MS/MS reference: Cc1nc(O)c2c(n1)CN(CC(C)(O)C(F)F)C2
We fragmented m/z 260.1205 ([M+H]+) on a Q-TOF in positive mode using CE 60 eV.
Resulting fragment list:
80.050 | 23 C5H6N+
84.045 | 24 C4H6NO+
94.029 | 27 C5H4NO+
95.061 | 39
107.061 | 43
109.076 | 100 C6H9N2+
121.077 | 14
164.082 | 31 C8H10N3O+
CCS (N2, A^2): 157.1
